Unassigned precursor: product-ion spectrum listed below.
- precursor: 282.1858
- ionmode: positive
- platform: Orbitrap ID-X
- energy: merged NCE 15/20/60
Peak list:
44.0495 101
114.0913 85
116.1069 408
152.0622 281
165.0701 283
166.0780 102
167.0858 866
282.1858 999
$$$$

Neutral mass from [M+H]+: 282.1858 - 1.0073 = 281.1785 Da.
With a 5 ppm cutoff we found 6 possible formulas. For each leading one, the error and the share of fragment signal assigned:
C19H23NO +2.0 ppm, 100%
C16H24FNO2 -2.1 ppm, 28%
C9H21F2N7O +3.4 ppm, 82%
C11H27N3O3S +4.3 ppm, 28%
Formula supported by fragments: C19H23NO, +2.0 ppm, RDBE 9.
My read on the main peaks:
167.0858 C13H11+, loss of C6H13NO
166.0780 C13H10+, loss of C6H14NO
165.0701 C13H9+, loss of C6H15NO
116.1069 C6H14NO+, loss of C13H10
114.0913 C6H12NO+, loss of C13H12
44.0495 C2H6N+, loss of C17H18O
What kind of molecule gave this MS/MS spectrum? Benzenoids > Benzene and substituted derivatives > Diphenylmethanes
So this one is diphenylpyraline, C19H23NO, with SMILES N1(C)CCC(OC(c2ccccc2)c2ccccc2)CC1.
